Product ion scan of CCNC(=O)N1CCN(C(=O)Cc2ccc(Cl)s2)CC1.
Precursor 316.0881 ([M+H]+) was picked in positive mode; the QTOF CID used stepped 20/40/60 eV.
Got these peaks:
0-5%: [209.074 [C10H13N2OS+] / 87.000 / 228.025 [C10H11ClNOS+] / 316.090 [C13H19ClN3O2S+]]
5-30%: [113.071 [C5H9N2O+] / 202.009 [C8H9ClNOS+] / 271.031 [C11H12ClN2O2S+]]
30-100%: [245.052 [C10H14ClN2OS+] / 130.972 [C5H4ClS+] / 87.092 [C4H11N2+]]
Ion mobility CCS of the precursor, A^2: 165.2
